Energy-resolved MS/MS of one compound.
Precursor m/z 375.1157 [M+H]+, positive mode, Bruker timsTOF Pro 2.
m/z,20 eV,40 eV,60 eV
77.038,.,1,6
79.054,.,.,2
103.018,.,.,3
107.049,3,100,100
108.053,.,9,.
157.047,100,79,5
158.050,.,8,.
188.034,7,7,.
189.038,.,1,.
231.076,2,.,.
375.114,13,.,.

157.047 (C8H7F2O+) is most intense at low collision energy but is overtaken by 107.049 (C7H7O+) at high collision energy.
Fragments: 157.047 C8H7F2O+, 107.049 C7H7O+
Formula: C19H16F2N2O4
Smiles: N1(C)C(=O)c2ccc(C(=O)N(C)Cc3ccc(OC(F)F)cc3)cc2C1=O
